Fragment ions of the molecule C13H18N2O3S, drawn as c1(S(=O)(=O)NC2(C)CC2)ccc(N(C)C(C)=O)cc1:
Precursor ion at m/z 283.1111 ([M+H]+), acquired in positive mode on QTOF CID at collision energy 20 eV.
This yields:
STRONG [over 30%] at m/z 148.076 [C9H10NO+] / 212.038 [C9H10NO3S+] / 283.111 [C13H19N2O3S+].
MEDIUM [5 to 30%] at m/z 122.061 / 164.071 / 170.027 [C7H8NO2S+] / 214.037.
WEAK [up to 5%] at m/z 70.065 [C4H8N+] / 107.072 / 150.091 [C9H12NO+].
Ion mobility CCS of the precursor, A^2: 170.9
